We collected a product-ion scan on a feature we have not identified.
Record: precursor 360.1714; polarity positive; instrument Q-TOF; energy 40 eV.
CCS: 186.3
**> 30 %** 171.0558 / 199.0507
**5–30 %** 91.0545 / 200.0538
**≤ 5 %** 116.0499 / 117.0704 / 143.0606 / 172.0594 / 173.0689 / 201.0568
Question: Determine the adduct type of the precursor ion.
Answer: [M+H]+
Question: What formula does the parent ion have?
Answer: C22H22N3O2+
Question: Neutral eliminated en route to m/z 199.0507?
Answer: C11H15N
Question: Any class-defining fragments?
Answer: 91.0545 = benzyl/tropylium
Question: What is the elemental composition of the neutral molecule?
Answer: C22H21N3O2
Question: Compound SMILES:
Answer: C(=O)(c1cccc(Oc2cnccn2)c1)N1CCCC1Cc1ccccc1
